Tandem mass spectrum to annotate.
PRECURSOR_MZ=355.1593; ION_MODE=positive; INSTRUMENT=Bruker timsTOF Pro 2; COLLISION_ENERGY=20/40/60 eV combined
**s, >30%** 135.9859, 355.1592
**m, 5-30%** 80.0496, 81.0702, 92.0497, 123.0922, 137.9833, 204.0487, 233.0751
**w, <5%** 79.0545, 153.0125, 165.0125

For [M+H]+ the neutral molecule weighs 355.1593 - 1.0073 = 354.1520.
formula_candidates=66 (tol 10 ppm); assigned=C19H22N4OS; error=+1.7 ppm; rdbe=11
Diagnostic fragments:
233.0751 C12H13N2OS+, loss of C7H10N2
204.0487 C11H10NOS+, loss of C8H13N3
165.0125 C7H5N2OS+, loss of C12H18N2
153.0125 C6H5N2OS+, loss of C13H18N2
135.9859 C6H2NOS+, loss of C13H21N3
123.0922 C7H11N2+, loss of C12H12N2OS
92.0497 C6H6N+, loss of C13H17N3OS
81.0702 C6H9+, loss of C13H14N4OS
80.0496 C5H6N+, loss of C14H17N3OS
Assign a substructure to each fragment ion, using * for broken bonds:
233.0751 *C1CCCN(C(=O)c2sccc2C#N)CC1
204.0487 *c1ccsc1C(=O)N1CCCC(*)CC1
153.0125 *N(*)C(=O)c1sccc1C#N
135.9859 *C(=O)c1sccc1C#N
Correct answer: CN(Cc1ccccn1)C1CCCN(C(=O)c2sccc2C#N)CC1 with formula C19H22N4OS
